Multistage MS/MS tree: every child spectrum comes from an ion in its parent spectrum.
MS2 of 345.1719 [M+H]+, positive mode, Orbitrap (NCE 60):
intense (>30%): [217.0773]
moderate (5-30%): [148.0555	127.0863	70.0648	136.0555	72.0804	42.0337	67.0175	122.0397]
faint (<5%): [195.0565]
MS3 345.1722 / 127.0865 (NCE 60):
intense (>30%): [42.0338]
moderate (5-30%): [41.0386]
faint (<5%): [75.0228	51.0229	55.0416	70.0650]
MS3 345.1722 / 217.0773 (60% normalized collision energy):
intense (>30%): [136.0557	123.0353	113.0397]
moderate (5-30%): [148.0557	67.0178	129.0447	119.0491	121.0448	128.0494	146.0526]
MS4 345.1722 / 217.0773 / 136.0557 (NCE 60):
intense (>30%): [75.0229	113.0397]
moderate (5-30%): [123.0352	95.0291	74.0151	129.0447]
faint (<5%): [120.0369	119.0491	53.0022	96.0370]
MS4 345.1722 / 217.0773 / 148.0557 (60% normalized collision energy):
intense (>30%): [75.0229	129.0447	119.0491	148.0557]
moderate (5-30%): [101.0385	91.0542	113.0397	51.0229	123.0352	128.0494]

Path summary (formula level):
C18H22FN4O2+, minus C12H11FN2O gives C6H11N2O+
C18H22FN4O2+, minus C6H12N2O gives C12H10FN2O+
1. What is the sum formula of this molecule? C18H21FN4O2
2. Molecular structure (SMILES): Cc1nn(-c2ccc(F)cc2)c(C)c1C(=O)N1CC(=O)N(C)C(C)C1
